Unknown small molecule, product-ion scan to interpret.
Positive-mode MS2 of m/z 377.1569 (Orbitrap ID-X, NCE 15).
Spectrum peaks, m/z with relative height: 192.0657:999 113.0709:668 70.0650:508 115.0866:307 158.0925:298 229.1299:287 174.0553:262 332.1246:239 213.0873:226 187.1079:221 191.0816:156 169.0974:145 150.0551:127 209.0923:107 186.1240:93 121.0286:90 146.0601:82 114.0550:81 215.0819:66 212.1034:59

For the [M+H]+ case the neutral comes to 377.1569 - 1.0073 = 376.1496 Da.
Candidates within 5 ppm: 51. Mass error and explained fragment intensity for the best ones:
C16H20N6O5 +0.3 ppm, 100%
C14H22F2N6O2S +0.9 ppm, 99%
C11H21ClN10O3 +2.6 ppm, 90%
C13H21FN6O6 -2.8 ppm, 93%
Preferred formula C16H20N6O5 -- +0.3 ppm, RDBE 10, strongest fragment support.
Assign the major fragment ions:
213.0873 C9H13N2O4+, loss of C7H8N4O
158.0925 C6H12N3O2+, loss of C10H9N3O3
115.0866 C5H11N2O+, loss of C11H10N4O4
113.0709 C5H9N2O+, loss of C11H12N4O4
70.0650 C4H8N+, loss of C12H13N5O5
Cleaved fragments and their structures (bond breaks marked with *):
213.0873 *CCC(=O)NC(CCCNC(*)=O)C(=O)O
115.0866 *C(*)CCCNC(N)=O
113.0709 *C(*)CCCNC(N)=O
Structure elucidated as NC(=O)NCCCC(NC(=O)CCn1nnc2ccccc2c1=O)C(=O)O; its formula is C16H20N6O5.
Configuration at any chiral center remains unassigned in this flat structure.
